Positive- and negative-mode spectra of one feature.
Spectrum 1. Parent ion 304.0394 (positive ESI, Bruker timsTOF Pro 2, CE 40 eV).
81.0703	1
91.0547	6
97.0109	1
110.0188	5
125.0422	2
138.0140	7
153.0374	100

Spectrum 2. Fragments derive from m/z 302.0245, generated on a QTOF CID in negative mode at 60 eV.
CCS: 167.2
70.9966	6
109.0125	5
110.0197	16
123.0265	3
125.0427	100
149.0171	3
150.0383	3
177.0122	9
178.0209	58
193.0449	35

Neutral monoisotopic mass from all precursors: 303.0321 from 304.0394 as [M+H]+; 303.0318 from 302.0245 as [M-H]-.
Give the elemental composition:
C11H11F2N3OS2
Top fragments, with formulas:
from the [M+H]+ precursor, 153.0374 C8H9OS+
Inferred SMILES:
CCc1sc(C(=O)Nc2nnc(C(F)F)s2)cc1C
